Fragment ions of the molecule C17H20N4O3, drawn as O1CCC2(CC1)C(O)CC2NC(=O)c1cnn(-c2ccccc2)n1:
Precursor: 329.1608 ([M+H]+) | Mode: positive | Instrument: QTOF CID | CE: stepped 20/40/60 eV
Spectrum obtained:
# major, >30%
172.0514 [C9H6N3O+]
# moderate, 5-30%
77.0395 [C6H5+] / 89.0394 [C7H5+] / 93.0708 [C7H9+] / 105.0707 [C8H9+] / 116.0503 [C8H6N+] / 117.0457 / 123.0811 [C8H11O+] / 189.0778 [C9H9N4O+] / 201.0779 [C10H9N4O+] / 281.1406 [C16H17N4O+] / 311.1513 [C17H19N4O2+] / 329.1617 [C17H21N4O3+]
# minor, <5%
79.0551 [C6H7+] / 91.0551 [C7H7+] / 95.0864 [C7H11+]
Collision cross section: 180.2
